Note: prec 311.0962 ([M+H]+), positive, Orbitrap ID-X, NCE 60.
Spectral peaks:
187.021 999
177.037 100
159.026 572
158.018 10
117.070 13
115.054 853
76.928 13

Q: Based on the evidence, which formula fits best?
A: C16H14N4OS
Q: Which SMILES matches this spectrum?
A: O=C(c1ccc(-c2ccsc2)cc1)N1CC(n2nccn2)C1
